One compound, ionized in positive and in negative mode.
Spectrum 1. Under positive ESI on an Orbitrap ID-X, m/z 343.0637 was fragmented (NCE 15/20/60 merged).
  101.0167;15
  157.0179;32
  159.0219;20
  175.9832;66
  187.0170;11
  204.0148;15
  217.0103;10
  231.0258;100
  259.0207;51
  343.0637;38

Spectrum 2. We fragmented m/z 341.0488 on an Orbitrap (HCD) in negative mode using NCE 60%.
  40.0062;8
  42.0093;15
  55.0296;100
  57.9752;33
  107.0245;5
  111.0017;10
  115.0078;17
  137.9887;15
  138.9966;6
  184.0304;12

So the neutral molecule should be 342.0564 from 343.0637 as [M+H]+; 342.0561 from 341.0488 as [M-H]-.
- What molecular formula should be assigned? C11H14N6O3S2
- What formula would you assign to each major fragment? from the [M+H]+ precursor, 259.0207 C9H11N2O3S2+, 231.0258 C8H11N2O2S2+, 187.0170 C6H7N2O3S+, 159.0219 C5H7N2O2S+, 157.0179 C4H5N4OS+
- Any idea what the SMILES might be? CCOC(=O)c1sc(NC(=O)CSc2nnnn2C)nc1C
